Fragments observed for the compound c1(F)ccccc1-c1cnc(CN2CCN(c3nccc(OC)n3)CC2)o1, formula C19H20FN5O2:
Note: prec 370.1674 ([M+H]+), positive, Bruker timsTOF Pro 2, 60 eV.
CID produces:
strong (>30%): 121.046 152.083 178.099
medium (5-30%): 82.066 [C5H8N+] 95.061 [C5H7N2+] 96.045 101.039 109.041 123.025 126.067 138.067 150.067
Collision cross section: 190.7
